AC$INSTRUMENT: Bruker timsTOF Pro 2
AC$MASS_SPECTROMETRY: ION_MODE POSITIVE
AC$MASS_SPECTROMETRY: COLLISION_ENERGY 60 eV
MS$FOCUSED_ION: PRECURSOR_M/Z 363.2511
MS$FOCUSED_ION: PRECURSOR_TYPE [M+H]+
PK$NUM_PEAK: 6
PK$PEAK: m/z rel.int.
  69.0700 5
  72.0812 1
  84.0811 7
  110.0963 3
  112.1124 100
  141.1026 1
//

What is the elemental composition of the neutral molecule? C18H30N6O2
Any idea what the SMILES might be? CCN1CCCN(C(=O)Nc2cnn(CCN3CCCCC3)c2)CC1=O
Identity: 4-ethyl-3-oxo-N-{1-[2-(piperidin-1-yl)ethyl]-1H-pyrazol-4-yl}-1,4-diazepane-1-carboxamide
